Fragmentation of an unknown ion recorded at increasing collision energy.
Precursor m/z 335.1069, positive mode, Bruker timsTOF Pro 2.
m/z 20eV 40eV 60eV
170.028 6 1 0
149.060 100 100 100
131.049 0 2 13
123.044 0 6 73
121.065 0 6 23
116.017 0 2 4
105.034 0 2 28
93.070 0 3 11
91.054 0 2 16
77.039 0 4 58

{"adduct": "[M+H]+", "fragments": "149.060 C9H9O2+, 131.049 C9H7O+, 123.044 C7H7O2+, 121.065 C8H9O+, 105.034 C7H5O+, 93.070 C7H9+, 91.054 C7H7+, 77.039 C6H5+", "formula": "C16H18N2O4S", "smiles": "Cc1csc(=O)n1CCC(=O)NCc1ccc2c(c1)OCCO2"}
